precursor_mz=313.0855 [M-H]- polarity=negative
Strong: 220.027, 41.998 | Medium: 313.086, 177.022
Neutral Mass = 314.0934
Candidate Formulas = C11H20F2N2O2S2 (-2.1 ppm), C16H15ClN4O (-2.1 ppm), C19H16F2S (-4.1 ppm); 32 CHNOPSFCl formulas within 5 ppm
Formula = C16H15ClN4O
Fragments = 220.027 C10H7ClN3O-, 177.022 C9H6ClN2-, 41.998 CNO-
Smiles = CC(NC(=O)c1cn[nH]c1-c1cccc(Cl)c1)c1ccc[nH]1
Instrument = Orbitrap ID-X
Collision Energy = NCE 20/30/60 merged
